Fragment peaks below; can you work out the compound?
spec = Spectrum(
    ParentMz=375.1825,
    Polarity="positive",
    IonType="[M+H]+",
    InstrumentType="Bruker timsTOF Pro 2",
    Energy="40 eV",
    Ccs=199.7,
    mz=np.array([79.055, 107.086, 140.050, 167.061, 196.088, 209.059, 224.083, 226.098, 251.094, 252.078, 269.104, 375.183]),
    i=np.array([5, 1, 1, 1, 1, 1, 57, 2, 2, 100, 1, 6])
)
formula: C22H22N4O2
smiles: C1C2C3CCC(C3)C2N1C(=O)c1cccc(-c2cnc3[nH]c(=O)n(C)c3c2)c1
